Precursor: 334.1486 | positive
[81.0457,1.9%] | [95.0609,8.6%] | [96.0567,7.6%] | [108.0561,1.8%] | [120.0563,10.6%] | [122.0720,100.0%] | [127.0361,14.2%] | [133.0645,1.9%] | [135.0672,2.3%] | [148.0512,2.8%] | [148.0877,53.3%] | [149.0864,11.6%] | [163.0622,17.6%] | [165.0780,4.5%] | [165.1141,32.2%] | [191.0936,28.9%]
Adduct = [M+H]+
Formula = C16H17F2N5O
Fragments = 191.0936 C9H11N4O+, 163.0622 C7H7N4O+, 127.0361 C7H5F2+
Smiles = O=C(NCc1cc(F)ccc1F)N1CCN(c2cccnn2)CC1
Instrument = Bruker timsTOF Pro 2
Collision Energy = 40 eV
Ccs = 165.6
